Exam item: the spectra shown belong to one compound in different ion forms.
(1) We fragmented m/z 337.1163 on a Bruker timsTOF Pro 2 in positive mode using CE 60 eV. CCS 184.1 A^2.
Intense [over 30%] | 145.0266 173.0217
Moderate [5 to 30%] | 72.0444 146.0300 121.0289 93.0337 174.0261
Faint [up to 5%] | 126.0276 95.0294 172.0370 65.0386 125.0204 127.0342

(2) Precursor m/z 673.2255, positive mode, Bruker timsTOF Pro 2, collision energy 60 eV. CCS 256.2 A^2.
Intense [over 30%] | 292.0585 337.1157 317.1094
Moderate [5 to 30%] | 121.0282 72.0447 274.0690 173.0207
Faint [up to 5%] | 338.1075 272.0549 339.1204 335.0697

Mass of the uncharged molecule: 336.1090 from 337.1163 as [M+H]+; 336.1091 from 673.2255 as [2M+H]+.
1. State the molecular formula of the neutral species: C17H15F3N2O2
2. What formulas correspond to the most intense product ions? from the [M+H]+ precursor, 173.0217 C8H4F3O+, 145.0266 C7H4F3+, 126.0276 C7H4F2+, 72.0444 C3H6NO+
3. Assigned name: N,N-dimethyl-4-[4-(trifluoromethyl)benzamido]benzamide
4. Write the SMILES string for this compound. CN(C)C(=O)c1ccc(NC(=O)c2ccc(C(F)(F)F)cc2)cc1
